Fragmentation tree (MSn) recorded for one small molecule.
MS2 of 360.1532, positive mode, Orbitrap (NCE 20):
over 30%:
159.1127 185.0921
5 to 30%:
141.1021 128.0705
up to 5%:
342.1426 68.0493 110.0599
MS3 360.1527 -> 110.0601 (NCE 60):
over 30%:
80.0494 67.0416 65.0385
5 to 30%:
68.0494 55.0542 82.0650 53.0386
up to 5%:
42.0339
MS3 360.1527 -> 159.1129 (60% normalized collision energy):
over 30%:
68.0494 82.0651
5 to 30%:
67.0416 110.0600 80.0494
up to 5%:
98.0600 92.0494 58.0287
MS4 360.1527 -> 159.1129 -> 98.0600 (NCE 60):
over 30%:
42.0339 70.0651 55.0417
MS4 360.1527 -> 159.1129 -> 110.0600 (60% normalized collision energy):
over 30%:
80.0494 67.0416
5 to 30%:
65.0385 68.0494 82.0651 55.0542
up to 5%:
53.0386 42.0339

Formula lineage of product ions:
C16H21F3N3O3+ -(C10H13F3N2O2)-> C6H8NO+
C16H21F3N3O3+ -(C9H6F3NO)-> C7H15N2O2+ -(C2H7NO)-> C5H8NO+
C16H21F3N3O3+ -(C9H6F3NO)-> C7H15N2O2+ -(CH7NO)-> C6H8NO+
Q: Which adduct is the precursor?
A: [M+H]+
Q: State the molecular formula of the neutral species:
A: C16H20F3N3O3
Q: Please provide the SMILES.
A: FC(F)(F)c1cccc(CNC(=O)N2CC(O)C(CC(=O)NC)C2)c1
